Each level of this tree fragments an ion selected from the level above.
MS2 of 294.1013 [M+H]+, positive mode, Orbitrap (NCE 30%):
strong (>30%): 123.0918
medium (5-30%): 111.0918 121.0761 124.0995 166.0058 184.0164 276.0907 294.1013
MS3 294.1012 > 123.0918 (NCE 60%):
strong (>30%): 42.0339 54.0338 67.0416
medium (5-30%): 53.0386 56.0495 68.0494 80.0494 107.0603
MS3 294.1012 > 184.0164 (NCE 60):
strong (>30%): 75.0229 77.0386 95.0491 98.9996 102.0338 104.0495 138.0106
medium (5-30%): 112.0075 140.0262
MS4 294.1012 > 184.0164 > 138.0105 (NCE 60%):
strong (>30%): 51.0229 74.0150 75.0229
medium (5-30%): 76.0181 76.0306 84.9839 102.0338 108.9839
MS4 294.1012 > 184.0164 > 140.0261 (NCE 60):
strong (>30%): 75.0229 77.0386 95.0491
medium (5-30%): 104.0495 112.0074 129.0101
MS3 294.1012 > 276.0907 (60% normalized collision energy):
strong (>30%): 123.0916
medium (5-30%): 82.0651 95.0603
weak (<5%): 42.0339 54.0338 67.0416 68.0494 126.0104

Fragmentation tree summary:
C14H17ClN3O2+ -(C7H6ClNO2)-> C7H11N2+
C14H17ClN3O2+ -(C6H10N2)-> C8H7ClNO2+ -(CH2O2)-> C7H5ClN+
C14H17ClN3O2+ -(C6H10N2)-> C8H7ClNO2+ -(CO2)-> C7H7ClN+
C14H17ClN3O2+ -(H2O)-> C14H15ClN3O+
1. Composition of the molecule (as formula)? C14H16ClN3O2
2. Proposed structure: CCc1nn(C)cc1CNc1ccc(Cl)c(C(=O)O)c1
